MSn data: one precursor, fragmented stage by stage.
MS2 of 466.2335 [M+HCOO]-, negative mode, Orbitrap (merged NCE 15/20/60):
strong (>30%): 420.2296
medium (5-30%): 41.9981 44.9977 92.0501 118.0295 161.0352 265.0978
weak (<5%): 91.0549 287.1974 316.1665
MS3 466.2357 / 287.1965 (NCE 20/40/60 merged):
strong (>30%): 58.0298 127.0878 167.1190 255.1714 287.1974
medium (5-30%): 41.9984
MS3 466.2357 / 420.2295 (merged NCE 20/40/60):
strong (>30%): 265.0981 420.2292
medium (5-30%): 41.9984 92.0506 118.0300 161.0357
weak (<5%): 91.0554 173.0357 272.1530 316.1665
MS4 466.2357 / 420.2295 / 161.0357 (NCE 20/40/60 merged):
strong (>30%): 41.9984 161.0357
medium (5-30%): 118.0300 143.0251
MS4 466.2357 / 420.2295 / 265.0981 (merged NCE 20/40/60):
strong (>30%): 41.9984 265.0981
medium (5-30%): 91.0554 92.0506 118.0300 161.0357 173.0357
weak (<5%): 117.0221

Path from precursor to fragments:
C26H32N3O5-, minus CH2O2 gives C25H30N3O3-, minus C17H25NO gives C8H5N2O2-
C26H32N3O5-, minus CH2O2 gives C25H30N3O3-, minus C9H17NO gives C16H13N2O2-
Formula: C25H31N3O3
Smiles: O=C(NCCc1ccccc1)c1ccc(NC(=O)N2CCC(C3CCOCC3)C2)cc1
